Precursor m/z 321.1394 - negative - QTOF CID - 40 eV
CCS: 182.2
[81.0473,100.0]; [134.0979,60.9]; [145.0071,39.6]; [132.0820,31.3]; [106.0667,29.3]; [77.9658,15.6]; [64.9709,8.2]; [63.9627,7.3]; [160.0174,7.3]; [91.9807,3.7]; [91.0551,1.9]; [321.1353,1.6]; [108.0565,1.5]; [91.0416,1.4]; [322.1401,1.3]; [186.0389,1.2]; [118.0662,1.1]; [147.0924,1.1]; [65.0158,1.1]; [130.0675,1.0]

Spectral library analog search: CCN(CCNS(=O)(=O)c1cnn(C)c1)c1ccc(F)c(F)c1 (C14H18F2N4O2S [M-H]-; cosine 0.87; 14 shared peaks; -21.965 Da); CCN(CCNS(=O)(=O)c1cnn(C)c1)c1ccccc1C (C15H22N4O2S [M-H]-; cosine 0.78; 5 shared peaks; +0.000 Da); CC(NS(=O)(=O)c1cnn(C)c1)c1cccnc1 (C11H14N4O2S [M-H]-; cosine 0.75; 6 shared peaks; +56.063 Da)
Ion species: [M-H]-
Formulas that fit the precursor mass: C15H22N4O2S (+1.0 ppm), C13H27N2O3PS (-4.1 ppm), C14H27ClN2O2S (-4.7 ppm), C14H26O6S (+5.2 ppm), C14H24ClF5 (-6.2 ppm); 38 CHNOPSFCl formulas within 10 ppm
Empirical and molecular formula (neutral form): C15H22N4O2S
Annotate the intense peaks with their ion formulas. 145.0071 C4H5N2O2S-, 134.0979 C9H12N-, 132.0820 C9H10N-, 106.0667 C7H8N-, 81.0473 C4H5N2-
Determine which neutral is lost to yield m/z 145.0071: C11H16N2
Functional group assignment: aniline nitrogen; sulfonamide; benzene ring; pyrazole
Which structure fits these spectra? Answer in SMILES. CCN(CCNS(=O)(=O)c1cnn(C)c1)c1cccc(C)c1
